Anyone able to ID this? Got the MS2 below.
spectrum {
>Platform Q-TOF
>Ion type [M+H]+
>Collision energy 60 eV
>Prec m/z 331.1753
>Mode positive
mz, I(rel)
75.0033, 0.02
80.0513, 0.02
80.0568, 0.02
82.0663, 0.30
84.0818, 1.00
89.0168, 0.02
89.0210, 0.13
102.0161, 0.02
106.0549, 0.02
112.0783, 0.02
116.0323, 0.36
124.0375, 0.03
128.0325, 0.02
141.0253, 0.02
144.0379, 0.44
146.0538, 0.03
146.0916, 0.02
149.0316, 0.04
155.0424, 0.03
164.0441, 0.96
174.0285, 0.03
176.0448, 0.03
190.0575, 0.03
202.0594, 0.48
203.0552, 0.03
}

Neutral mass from [M+H]+: 331.1753 - 1.0073 = 330.1680 Da.
Taking C15H21F3N4O from the 41 candidates at 10 ppm (+3.9 ppm error, RDBE 6).
Assign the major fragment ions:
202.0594 C8H7F3N3+, loss of C7H15NO
176.0448 C6H5F3N3+, loss of C9H17NO
174.0285 C6H3F3N3+, loss of C9H19NO
164.0441 C5H5F3N3+, loss of C10H17NO
149.0316 C5H4F3N2+, loss of C10H18N2O
84.0818 C5H10N+, loss of C10H12F3N3O; tetrahydropyridinium (piperidine type)
82.0663 C5H8N+, loss of C10H14F3N3O
Fragment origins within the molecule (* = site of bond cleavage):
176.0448 *C(*)Nc1ccc(C(F)(F)F)nn1
174.0285 *C(*)Nc1ccc(C(F)(F)F)nn1
164.0441 *Nc1ccc(C(F)(F)F)nn1
149.0316 *c1ccc(C(F)(F)F)nn1
Correct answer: C(C)(C)CC(=O)N1CCC(Nc2ccc(C(F)(F)F)nn2)CC1 with formula C15H21F3N4O
